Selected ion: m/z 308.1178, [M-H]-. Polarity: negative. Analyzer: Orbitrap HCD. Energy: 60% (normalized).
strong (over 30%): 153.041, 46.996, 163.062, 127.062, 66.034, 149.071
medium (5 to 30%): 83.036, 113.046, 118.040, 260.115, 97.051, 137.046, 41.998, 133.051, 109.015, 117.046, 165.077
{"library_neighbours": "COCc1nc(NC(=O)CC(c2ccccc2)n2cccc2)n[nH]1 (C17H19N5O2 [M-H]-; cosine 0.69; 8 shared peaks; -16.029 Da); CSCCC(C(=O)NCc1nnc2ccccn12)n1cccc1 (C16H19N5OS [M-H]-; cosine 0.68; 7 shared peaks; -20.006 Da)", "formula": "C13H19N5O2S", "fragments": "163.062 C7H7N4O-; 153.041 C5H5N4O2-; 127.062 C4H7N4O-; 66.034 C4H4N-; 46.996 CH3S-", "rdbe": "7", "groups": "amide, methoxy, thioether", "smiles": "COCc1nc(NC(=O)C(CCSC)n2cccc2)n[nH]1"}
